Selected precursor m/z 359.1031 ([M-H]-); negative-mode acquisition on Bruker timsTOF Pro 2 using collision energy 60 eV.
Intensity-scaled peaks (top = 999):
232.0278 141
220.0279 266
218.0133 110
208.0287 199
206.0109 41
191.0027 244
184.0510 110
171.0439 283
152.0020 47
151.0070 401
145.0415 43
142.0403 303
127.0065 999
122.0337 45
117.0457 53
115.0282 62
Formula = C16H17ClN6O2
Smiles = c1c(Cl)ccc2nc(CN3CCCCC3c3nc(=O)[nH][nH]3)cc(=O)n12
Name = 5-[1-({7-chloro-4-oxo-4H-pyrido[1,2-a]pyrimidin-2-yl}methyl)piperidin-2-yl]-2,3-dihydro-1H-1,2,4-triazol-3-one
